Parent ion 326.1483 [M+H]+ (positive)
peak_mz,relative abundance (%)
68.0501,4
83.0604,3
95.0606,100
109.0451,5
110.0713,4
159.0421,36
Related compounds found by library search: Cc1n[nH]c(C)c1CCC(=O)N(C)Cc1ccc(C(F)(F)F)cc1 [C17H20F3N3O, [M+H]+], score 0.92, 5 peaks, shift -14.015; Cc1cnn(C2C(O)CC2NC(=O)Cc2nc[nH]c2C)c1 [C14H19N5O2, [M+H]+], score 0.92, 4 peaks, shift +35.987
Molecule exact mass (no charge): 325.1402
Identify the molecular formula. C16H18F3N3O
Assigned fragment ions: 110.0713 C5H8N3+, 109.0451 C7H6F+, 95.0606 C5H7N2+, 83.0604 C4H7N2+, 68.0501 C4H6N+
Annotated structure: Cn1cc(CNC(=O)C(C)(C)c2cccc(C(F)(F)F)c2)cn1
Instrument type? Bruker timsTOF Pro 2
CE: 60 eV
Collision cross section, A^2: 169.8
